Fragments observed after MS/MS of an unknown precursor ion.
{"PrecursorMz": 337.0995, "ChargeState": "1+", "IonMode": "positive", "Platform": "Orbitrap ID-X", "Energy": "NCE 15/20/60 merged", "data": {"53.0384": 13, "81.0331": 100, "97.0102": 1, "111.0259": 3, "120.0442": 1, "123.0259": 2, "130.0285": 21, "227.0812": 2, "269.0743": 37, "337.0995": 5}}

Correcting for [M+H]+, the parent compound comes out at 337.0995 - 1.0073 = 336.0922 Da.
Even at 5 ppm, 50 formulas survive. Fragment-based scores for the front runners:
C12H13FN8OS +1.5 ppm, 100%
C9H14F2N8O2S -1.9 ppm, 100%
C19H16N2O2S -3.1 ppm, 100%
Coverage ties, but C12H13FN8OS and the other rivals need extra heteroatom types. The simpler C19H16N2O2S is right (-3.1 ppm; RDBE 13).
Taking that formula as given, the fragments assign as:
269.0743 C15H13N2OS+, loss of C4H4O
130.0285 C8H4NO+, loss of C11H13NOS
111.0259 C6H7S+, loss of C13H10N2O2
81.0331 C5H5O+, loss of C14H12N2OS
53.0384 C4H5+, loss of C15H12N2O2S
Annotation: O=C(c1cccc(C#N)c1)N(CCc1cccs1)Cc1ccco1, C19H16N2O2S
